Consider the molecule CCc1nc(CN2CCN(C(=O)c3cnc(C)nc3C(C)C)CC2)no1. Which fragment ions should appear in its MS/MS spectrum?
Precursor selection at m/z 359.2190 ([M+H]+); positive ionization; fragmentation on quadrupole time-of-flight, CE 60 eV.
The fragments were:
67.0548 0.11, 77.0391 0.20, 80.0501 0.07, 93.0453 0.07, 93.0579 0.07, 94.0657 0.45, 95.0499 0.08, 99.0922 0.07, 108.0809 0.08, 118.0656 0.35, 121.0766 0.10, 122.0603 0.09, 133.0763 0.14, 135.0921 0.58, 145.0763 0.97, 163.0871 1.00
